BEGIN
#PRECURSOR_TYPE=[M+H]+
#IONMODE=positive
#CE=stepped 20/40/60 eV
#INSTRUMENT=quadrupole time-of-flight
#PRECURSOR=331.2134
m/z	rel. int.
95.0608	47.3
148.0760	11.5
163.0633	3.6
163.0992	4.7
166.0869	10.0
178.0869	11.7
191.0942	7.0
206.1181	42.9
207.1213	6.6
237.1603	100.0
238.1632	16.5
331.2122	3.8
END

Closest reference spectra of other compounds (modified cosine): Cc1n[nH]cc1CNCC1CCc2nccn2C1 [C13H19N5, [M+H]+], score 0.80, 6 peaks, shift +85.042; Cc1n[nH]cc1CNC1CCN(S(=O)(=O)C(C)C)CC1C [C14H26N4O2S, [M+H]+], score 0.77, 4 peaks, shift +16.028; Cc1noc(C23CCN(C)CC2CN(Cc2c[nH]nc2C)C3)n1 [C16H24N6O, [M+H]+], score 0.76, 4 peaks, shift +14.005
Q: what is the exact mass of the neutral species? 330.2056
Formulas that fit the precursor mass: C13H29F3N4S (-1.1 ppm), C18H26N4O2 (+1.7 ppm), C13H27ClN8 (+4.2 ppm), C13H26F4N4O (+5.6 ppm), C17H30O6 (+5.7 ppm); 20 CHNOPSFCl formulas within 10 ppm
What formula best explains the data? C18H26N4O2
Annotate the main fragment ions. 237.1603 C13H21N2O2+, 206.1181 C12H16NO2+, 95.0608 C5H7N2+
Number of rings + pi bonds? 8
Detected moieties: methoxy; tertiary amine; aniline nitrogen; benzene ring; pyrrolidine; pyrazole
Canonical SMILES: COc1cc(OC)cc(N2CCC(N(C)Cc3c[nH]nc3C)C2)c1
